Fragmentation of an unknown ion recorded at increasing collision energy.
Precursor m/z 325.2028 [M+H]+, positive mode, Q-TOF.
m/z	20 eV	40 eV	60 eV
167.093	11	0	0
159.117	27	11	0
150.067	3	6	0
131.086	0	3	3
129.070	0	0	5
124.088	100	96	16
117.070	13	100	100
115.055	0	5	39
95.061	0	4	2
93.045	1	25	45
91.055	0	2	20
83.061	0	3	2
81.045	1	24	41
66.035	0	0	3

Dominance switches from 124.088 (C6H10N3+) to 117.070 (C9H9+) across the collision energy range.
Q: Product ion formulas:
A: 167.093 C7H11N4O+, 159.117 C12H15+, 124.088 C6H10N3+, 117.070 C9H9+, 115.055 C9H7+, 93.045 C5H5N2+, 91.055 C7H7+, 81.045 C4H5N2+
Q: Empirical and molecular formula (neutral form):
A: C19H24N4O
Q: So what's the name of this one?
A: 1-methyl-3-{6-methyl-6,7,8,9-tetrahydro-5H-benzo[7]annulen-5-yl}-1-[(pyrazin-2-yl)methyl]urea
Q: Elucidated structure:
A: CC1CCCc2ccccc2C1NC(=O)N(C)Cc1cnccn1
